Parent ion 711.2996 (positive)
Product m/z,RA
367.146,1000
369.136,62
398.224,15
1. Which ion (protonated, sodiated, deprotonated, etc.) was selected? [2M+Na]+
2. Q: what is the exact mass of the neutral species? 344.1558
3. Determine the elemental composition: C19H24N2O2S
4. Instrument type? Bruker timsTOF Pro 2
5. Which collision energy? stepped 20/40/60 eV
6. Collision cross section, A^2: 269.4
